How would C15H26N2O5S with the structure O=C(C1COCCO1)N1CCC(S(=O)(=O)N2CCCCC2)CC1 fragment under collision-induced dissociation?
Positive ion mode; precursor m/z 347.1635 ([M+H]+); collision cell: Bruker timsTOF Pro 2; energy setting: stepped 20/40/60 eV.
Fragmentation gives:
ABUNDANT, above 30% of base peak:
198.1133 347.1643
LESS ABUNDANT, 5-30%:
84.0814 87.0446 98.0970
LOW ABUNDANCE, below 5%:
86.0967 144.0662 148.0430
Collision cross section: 175.8
